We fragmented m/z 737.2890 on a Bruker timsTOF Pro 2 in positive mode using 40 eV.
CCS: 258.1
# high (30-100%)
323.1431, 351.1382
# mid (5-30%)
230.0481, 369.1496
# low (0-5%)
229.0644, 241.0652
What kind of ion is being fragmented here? [2M+H]+
Which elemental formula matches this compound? C17H24N2O5S
Functional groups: carboxylic acid; amide; sulfonamide; benzene ring
Annotated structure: C(NS(=O)(=O)c1cccc(C(=O)N(C)C)c1)C1CCC(C(=O)O)CC1
